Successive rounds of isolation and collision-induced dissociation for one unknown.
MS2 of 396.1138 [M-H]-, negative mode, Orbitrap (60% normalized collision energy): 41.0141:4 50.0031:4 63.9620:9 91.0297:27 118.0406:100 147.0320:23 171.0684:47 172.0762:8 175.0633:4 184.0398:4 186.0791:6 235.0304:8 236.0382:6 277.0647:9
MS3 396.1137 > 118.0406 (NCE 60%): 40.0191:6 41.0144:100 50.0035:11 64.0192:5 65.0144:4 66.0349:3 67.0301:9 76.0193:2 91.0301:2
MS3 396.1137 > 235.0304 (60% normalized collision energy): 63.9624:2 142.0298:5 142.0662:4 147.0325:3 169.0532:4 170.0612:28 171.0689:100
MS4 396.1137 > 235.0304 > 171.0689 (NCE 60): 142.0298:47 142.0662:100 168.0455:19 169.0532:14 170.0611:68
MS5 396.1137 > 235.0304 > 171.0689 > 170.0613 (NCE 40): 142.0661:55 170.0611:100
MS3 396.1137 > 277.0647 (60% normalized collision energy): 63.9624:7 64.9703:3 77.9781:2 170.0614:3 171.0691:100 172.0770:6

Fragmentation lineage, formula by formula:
C19H18N5O3S- -(C13H14N2O3S)-> C6H4N3-
C19H18N5O3S- -(C6H5N3)-> C13H13N2O3S-
Formula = C19H19N5O3S
Smiles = CC(NS(=O)(=O)c1cc2c3c(c1)CC(=O)N3CCC2)c1nnc2ccccn12
